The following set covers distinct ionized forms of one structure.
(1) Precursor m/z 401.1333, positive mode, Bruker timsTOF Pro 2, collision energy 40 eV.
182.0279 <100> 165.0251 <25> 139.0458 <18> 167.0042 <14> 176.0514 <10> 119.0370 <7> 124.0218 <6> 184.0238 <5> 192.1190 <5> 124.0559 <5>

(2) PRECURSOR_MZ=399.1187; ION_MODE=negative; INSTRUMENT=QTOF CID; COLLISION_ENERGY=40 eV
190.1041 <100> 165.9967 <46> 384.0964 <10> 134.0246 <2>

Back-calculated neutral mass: 400.1260 from 401.1333 as [M+H]+, 400.1260 from 399.1187 as [M-H]-.
1. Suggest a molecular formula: C21H21FN2O3S
2. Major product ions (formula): from the [M-H]- precursor, 384.0964 C20H17FN2O3S-; 190.1041 C12H13FN-; 165.9967 C7H4NO2S-
3. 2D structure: CS(=O)c1ccc(NC(=O)C(=O)N2CC3(CCCC3)c3c(F)cccc32)cc1
4. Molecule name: 2-{4'-fluoro-1',2'-dihydrospiro[cyclopentane-1,3'-indol]-1'-yl}-N-(4-methanesulfinylphenyl)-2-oxoacetamide
